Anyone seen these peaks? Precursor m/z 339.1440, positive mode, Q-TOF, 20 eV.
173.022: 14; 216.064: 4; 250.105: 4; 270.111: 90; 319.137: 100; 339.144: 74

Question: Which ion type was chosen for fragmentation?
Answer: [M+H]+
Question: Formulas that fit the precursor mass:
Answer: C13H27ClN4S2 (+0.5 ppm), C14H23FO8 (-2.9 ppm), C16H17F3N4O (+3.8 ppm), C14H22N6S2 (+5.9 ppm); 55 CHNOPSFCl formulas within 10 ppm
Question: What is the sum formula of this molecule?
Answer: C16H17F3N4O
Question: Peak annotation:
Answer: 319.137 C16H17F2N4O+, 270.111 C14H15F3NO+, 250.105 C14H14F2NO+, 216.064 C10H9F3NO+, 173.022 C8H4F3O+
Question: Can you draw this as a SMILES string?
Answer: O=C(c1ccc(C(F)F)c(F)c1)N1CCCC(Cn2cncn2)C1
